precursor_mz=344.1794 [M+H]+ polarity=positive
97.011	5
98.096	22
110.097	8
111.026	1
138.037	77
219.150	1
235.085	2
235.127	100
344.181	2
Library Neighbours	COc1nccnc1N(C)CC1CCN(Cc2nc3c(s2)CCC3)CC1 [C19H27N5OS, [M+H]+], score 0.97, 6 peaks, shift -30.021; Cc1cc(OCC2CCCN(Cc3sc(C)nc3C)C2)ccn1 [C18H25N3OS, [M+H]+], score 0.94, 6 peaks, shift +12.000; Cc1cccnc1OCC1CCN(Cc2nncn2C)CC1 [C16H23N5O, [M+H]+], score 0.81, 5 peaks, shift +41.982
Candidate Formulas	C11H27ClFN7S (0.0 ppm), C19H25N3OS (+0.8 ppm), C9H23F2N9OS (+2.0 ppm); 21 CHNOPSFCl formulas within 5 ppm
Formula	C19H25N3OS
Groups	tertiary amine; pyridine; piperidine; thiazole
Smiles	Cc1cccnc1OCC1CCN(Cc2nc3c(s2)CCC3)CC1
Instrument	Orbitrap ID-X
Collision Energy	NCE 15/20/60 merged
